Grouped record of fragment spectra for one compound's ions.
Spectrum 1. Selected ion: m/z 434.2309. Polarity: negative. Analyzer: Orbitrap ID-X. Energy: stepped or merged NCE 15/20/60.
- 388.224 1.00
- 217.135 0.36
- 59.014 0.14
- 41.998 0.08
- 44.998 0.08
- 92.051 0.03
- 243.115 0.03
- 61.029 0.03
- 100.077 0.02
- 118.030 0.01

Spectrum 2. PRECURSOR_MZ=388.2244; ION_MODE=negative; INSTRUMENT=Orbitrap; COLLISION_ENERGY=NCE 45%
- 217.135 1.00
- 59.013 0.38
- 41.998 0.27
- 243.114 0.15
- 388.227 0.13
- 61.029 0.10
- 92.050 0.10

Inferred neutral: 389.2327 from 434.2309 as [M+HCOO]-; 389.2317 from 388.2244 as [M-H]-
FORMULA: C21H31N3O4
FRAGMENTS: from the [M-H]- precursor, 243.114 C14H15N2O2-; 217.135 C13H17N2O-; 61.029 C2H5O2-; 59.013 C2H3O2-; 41.998 CNO-
SMILES: O=C(Nc1ccc(C(=O)N2CCCCCC2)cc1)N1CCC(OCCO)CC1
